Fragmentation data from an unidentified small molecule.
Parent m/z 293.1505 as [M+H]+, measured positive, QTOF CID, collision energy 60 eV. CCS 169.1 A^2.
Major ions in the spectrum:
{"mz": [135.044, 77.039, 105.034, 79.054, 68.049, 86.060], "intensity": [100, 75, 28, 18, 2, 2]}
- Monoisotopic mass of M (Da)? 292.1423
- Parent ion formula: C15H21N2O4+
- Identify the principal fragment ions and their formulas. 135.044 C8H7O2+; 105.034 C7H5O+; 77.039 C6H5+
- What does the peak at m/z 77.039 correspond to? C6H5+
- Neutral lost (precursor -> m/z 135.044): C7H14N2O2
- Diagnostic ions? 135.044 = methylenedioxybenzyl or methoxybenzoyl; 77.039 = phenyl
- Which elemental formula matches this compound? C15H20N2O4
- What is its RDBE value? 7
- Present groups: amide, alcohol, secondary amine, benzene ring, pyrrolidine
- What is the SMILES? CCN(Cc1ccc2c(c1)OCO2)C(=O)C1CC(O)CN1
